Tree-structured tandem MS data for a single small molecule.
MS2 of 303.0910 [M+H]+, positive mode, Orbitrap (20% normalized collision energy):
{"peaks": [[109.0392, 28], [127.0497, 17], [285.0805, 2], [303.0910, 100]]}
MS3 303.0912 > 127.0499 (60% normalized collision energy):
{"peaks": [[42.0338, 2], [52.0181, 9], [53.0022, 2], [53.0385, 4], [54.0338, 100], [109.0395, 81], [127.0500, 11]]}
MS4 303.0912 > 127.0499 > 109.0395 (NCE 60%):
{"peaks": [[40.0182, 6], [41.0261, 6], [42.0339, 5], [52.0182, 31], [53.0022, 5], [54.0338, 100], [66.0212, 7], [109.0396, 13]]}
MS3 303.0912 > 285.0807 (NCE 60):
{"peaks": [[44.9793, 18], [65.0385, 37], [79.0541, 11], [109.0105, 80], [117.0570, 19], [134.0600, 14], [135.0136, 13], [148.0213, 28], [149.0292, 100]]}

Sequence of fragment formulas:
C14H15N4O2S+ -(H2O)-> C14H13N4OS+
1. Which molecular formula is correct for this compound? C14H14N4O2S
2. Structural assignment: n1(C)ccc(C(=O)Nc2nc3c(OC)ccc(C)c3s2)n1
